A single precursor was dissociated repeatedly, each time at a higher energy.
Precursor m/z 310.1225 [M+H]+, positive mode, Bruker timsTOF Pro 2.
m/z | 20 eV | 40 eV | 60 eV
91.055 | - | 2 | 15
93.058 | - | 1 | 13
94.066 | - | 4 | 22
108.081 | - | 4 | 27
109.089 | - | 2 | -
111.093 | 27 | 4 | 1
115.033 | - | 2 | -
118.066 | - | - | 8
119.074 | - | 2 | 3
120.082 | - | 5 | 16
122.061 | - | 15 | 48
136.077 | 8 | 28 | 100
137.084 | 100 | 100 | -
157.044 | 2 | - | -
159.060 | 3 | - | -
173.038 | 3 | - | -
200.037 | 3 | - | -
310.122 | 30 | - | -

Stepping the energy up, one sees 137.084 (C8H11NO+) lose its lead to 136.077 (C8H10NO+).
Formula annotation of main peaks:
137.084 C8H11NO+; 136.077 C8H10NO+; 122.061 C7H8NO+; 120.082 C8H10N+; 111.093 C6H11N2+; 108.081 C7H10N+; 94.066 C6H8N+; 93.058 C6H7N+
Elemental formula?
C14H19N3O3S
Structure, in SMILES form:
CCn1cc(S(=O)(=O)Nc2ccc(C)c(O)c2C)nc1C
